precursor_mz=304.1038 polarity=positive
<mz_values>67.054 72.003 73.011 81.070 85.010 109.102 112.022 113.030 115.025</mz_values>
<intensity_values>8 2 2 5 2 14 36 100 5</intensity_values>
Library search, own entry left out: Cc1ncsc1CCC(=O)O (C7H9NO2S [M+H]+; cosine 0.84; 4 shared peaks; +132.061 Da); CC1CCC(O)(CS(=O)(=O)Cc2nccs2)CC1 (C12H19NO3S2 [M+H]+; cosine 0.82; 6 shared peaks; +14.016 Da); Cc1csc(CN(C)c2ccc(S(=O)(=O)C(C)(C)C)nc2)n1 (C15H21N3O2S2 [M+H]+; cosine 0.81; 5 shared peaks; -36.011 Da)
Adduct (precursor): [M+H]+
Predicted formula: C13H21NO3S2
Can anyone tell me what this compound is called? 4-methyl-1-{[(5-methyl-1,3-thiazol-2-yl)methanesulfonyl]methyl}cyclohexan-1-ol
What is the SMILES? S(=O)(=O)(Cc1ncc(C)s1)CC1(O)CCC(C)CC1
MS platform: Bruker timsTOF Pro 2
Which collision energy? 40 eV
CCS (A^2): 167.9
